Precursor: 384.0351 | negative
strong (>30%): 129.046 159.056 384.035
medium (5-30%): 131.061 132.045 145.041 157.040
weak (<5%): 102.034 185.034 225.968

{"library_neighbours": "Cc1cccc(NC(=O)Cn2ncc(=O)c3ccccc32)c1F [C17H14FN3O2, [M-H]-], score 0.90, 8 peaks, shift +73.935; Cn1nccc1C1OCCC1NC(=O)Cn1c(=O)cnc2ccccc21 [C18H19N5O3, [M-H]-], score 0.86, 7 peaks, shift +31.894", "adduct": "[M-H]-", "formula": "C18H16BrN3O2", "fragments": "159.056 C9H7N2O-; 131.061 C8H7N2-; 129.046 C8H5N2-", "groups": "amide; benzene ring; aryl bromide", "smiles": "CC(NC(=O)Cn1ncc(=O)c2ccccc21)c1ccc(Br)cc1", "instrument": "Bruker timsTOF Pro 2", "collision_energy": "20 eV", "ccs": "181.2"}
